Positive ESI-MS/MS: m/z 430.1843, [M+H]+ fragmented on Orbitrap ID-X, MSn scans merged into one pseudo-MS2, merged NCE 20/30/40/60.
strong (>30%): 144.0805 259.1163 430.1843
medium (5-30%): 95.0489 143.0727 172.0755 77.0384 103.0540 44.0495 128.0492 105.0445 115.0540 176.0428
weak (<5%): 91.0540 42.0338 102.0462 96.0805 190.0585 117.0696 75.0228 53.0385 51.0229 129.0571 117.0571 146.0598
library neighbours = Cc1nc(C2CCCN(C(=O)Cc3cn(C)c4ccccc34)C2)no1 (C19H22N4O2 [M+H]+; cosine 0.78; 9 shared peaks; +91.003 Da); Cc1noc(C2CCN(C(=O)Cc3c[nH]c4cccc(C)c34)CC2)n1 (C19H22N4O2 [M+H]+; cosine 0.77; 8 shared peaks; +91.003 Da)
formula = C22H22F3N5O
smiles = Cn1cc(CC(=O)N2CC3CN(c4nccc(C(F)(F)F)n4)CC3C2)c2ccccc21
